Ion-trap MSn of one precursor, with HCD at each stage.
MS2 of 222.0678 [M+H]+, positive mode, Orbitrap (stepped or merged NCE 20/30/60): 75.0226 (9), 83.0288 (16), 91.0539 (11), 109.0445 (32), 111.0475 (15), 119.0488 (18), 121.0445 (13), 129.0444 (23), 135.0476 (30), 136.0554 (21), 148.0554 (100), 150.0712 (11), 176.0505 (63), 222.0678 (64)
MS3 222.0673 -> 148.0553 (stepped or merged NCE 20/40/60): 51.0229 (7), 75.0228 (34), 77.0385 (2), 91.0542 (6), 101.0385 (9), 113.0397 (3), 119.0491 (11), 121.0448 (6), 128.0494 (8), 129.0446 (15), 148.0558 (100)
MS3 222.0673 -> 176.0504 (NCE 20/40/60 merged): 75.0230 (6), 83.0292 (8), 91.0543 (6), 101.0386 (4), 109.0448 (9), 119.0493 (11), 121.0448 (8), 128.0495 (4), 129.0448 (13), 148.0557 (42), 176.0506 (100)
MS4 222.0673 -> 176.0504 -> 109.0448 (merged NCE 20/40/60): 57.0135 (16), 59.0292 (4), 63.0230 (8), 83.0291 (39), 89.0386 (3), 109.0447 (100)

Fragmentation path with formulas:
C10H9FN3O2+ -(H2N2O)-> C10H7FNO+ -(C3HNO)-> C7H6F+
1. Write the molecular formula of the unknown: C10H8FN3O2
2. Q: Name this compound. 1-(3-fluoro-5-methylphenyl)-1H-1,2,3-triazole-4-carboxylic acid
3. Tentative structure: Cc1cc(F)cc(-n2cc(C(=O)O)nn2)c1
